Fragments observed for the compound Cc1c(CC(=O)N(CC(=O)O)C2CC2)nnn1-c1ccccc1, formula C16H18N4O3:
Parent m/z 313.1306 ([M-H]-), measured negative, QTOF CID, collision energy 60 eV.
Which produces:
mz:86.024 ab:16, mz:92.050 ab:75, mz:114.057 ab:100, mz:116.050 ab:10, mz:142.067 ab:6, mz:144.045 ab:7
CCS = 175.3
